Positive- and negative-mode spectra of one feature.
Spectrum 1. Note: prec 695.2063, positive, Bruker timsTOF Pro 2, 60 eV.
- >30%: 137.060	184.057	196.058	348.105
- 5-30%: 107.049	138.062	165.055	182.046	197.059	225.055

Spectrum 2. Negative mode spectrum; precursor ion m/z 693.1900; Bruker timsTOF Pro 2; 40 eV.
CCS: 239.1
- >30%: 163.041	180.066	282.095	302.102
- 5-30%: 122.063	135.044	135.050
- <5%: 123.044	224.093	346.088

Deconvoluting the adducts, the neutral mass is 347.0995 from 695.2063 as [2M+H]+, 347.0986 from 693.1900 as [2M-H]-.
formula	C15H16F3NO5
fragments	from the [2M+H]+ precursor, 348.105 C15H17F3NO5+, 196.058 C7H9F3NO2+, 184.057 C6H9F3NO2+, 165.055 C9H9O3+, 137.060 C8H9O2+
smiles	COc1cccc(OCC(=O)N2CCC(C(=O)O)(C(F)(F)F)C2)c1
